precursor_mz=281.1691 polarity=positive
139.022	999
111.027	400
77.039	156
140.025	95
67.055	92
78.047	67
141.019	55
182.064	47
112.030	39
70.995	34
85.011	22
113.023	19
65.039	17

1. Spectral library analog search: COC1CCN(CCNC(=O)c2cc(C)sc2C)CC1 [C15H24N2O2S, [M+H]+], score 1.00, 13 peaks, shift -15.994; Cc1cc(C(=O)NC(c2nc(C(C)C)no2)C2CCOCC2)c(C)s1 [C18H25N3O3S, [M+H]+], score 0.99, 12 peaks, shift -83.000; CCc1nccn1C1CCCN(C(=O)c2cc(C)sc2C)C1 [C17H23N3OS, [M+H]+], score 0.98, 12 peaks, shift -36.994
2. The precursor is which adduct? [M+H]+
3. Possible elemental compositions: C13H29O2PS (-2.7 ppm), C15H24N2OS (+3.2 ppm), C11H24N2O6 (-5.8 ppm), C12H22F2N2O3 (+7.0 ppm), C17H25ClO (+8.7 ppm); 16 CHNOPSFCl formulas within 10 ppm
4. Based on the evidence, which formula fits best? C15H24N2OS
5. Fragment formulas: 182.064 C9H12NOS+; 139.022 C7H7OS+; 111.027 C6H7S+; 78.047 C6H6+; 67.055 C5H7+
6. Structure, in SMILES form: c1(C(=O)NCCN2CCCCCC2)cc(C)sc1C
7. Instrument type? Bruker timsTOF Pro 2
8. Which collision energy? 60 eV
9. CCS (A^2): 168.8
